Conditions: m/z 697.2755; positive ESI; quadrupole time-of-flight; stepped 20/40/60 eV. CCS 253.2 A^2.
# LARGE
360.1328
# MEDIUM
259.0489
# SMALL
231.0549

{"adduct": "[2M+Na]+", "formula": "C16H20FN3O4", "fragments": "360.1328 C16H20FN3NaO4+; 259.0489 C11H9FN2NaO3+", "smiles": "CCOC1CN(C(=O)C(CC(N)=O)NC(=O)c2ccccc2F)C1", "name": "4-(3-ethoxyazetidin-1-yl)-3-[(2-fluorophenyl)formamido]-4-oxobutanamide"}
